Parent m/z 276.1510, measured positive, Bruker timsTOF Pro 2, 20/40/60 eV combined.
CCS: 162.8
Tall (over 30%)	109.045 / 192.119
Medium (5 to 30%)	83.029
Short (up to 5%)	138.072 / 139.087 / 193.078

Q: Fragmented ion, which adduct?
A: [M+H]+
Q: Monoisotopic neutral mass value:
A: 275.1434
Q: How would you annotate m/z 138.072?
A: C8H9FN+
Q: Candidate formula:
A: C15H18FN3O
Q: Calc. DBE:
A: 8
Q: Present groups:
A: tertiary amine, benzene ring, aryl fluoride
Q: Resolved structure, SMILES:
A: Cc1nnc(CN(Cc2ccc(F)cc2)CC2CC2)o1
